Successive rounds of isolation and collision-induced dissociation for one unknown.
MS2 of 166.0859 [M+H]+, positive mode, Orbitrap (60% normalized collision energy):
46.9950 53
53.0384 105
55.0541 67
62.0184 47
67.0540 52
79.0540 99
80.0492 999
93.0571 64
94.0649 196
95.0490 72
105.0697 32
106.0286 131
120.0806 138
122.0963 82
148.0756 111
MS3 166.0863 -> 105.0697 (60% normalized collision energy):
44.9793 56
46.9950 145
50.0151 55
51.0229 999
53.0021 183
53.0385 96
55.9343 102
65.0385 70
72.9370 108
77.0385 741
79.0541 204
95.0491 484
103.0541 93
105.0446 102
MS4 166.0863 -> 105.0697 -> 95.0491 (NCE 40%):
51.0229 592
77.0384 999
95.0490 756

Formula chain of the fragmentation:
C9H12NO2+ -(CH3NO2)-> C8H9+
FORMULA: C9H11NO2
SMILES: O=C(O)c1cc2n(c1)CCCC2
